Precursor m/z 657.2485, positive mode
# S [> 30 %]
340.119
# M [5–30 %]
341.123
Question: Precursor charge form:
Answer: [2M+Na]+
Question: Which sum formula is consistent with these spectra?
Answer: C17H20ClN3O
Question: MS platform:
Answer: Bruker timsTOF Pro 2
Question: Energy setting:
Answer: 40 eV
Question: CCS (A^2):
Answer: 264.8
